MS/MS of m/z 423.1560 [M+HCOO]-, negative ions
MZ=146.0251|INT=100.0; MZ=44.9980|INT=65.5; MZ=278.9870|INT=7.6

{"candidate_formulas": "C22H22N2O4 (-0.4 ppm), C16H23N6O3P (+2.3 ppm), C16H31N2O2PS2 (+3.5 ppm), C22H25ClF2O (+4.2 ppm), C20H27O5P (-4.8 ppm); 49 CHNOPSFCl formulas within 5 ppm", "formula": "C22H22N2O4", "fragments": "146.0251 C8H4NO2-", "smiles": "CC(C)(C(=O)NCc1cccc2c1CCOC2)N1C(=O)c2ccccc2C1=O", "instrument": "Orbitrap ID-X", "collision_energy": "60% (normalized)"}
